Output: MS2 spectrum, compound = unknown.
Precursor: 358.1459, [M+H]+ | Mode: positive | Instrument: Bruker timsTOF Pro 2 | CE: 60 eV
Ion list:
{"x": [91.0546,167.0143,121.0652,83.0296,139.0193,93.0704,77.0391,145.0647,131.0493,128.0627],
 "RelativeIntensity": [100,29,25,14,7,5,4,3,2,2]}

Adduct [M+H]+ -> M = 358.1459 - 1.0073 = 357.1386 Da
formula_candidates=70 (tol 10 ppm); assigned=C20H20FNO4; error=+2.8 ppm; rdbe=11
Fragment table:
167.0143 C8H4FO3+, loss of C12H17NO
139.0193 C7H4FO2+, loss of C13H17NO2
121.0652 C8H9O+, loss of C12H12FNO3
93.0704 C7H9+, loss of C13H12FNO4
91.0546 C7H7+, loss of C13H14FNO4
Interpreted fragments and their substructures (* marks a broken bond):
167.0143 *C(=O)c1ccc(C(=O)O)cc1F
139.0193 *c1ccc(C(=O)O)cc1F
Everything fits c1(C2(CNC(=O)c3ccc(C(=O)O)cc3F)CCC2)ccccc1OC, a C20H20FNO4 molecule.
Caveat: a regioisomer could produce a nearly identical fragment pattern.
